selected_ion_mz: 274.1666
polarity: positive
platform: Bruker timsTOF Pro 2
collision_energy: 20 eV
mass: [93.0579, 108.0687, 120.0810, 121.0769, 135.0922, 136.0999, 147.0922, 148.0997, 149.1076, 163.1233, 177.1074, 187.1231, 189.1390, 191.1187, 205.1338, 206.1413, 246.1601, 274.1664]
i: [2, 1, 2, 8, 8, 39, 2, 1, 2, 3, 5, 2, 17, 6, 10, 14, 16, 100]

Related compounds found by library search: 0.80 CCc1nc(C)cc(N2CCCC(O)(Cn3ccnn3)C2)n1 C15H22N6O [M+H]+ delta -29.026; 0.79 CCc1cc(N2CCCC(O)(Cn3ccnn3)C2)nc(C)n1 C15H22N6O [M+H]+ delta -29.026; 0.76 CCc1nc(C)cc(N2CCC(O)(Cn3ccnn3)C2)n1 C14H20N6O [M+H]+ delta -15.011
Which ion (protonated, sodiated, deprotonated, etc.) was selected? [M+H]+
Computed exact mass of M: 273.1590
Formula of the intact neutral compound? C14H19N5O
Which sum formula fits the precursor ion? C14H20N5O+
functional_groups: alcohol; pyridine; piperidine
What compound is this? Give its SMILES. Cc1cc(N2CCCC(O)(Cn3ccnn3)C2)ccn1
